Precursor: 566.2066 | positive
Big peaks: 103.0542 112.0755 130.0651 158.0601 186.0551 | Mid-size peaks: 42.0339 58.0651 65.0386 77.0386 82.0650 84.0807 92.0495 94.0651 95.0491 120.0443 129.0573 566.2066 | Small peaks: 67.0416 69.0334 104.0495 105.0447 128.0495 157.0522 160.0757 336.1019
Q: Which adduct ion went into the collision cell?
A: [M+H]+
Q: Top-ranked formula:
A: C31H28ClN7O2
Q: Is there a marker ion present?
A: 58.0651 = dimethyliminium
Q: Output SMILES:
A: CN(C)CC=CC(=O)Nc1ccc(C(=O)Nc2cccc(Nc3ncc(Cl)c(-c4c[nH]c5ccccc45)n3)c2)cc1
Q: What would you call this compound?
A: THZ1
Q: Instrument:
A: Orbitrap ID-X, MSn scans merged into one pseudo-MS2
Q: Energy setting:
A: NCE 20/40/45/60 merged
